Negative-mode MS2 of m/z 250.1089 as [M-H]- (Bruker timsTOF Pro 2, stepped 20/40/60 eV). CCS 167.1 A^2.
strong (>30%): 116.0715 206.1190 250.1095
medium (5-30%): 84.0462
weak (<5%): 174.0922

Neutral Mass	251.1158
Precursor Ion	C13H16NO4-
Fragments	206.1190 C12H16NO2-; 116.0715 C5H10NO2-; 84.0462 C4H6NO-
Formula	C13H17NO4
Smiles	COC(C)(C)C(=O)NCc1cccc(C(=O)O)c1
Name	3-[(2-methoxy-2-methylpropanamido)methyl]benzoic acid
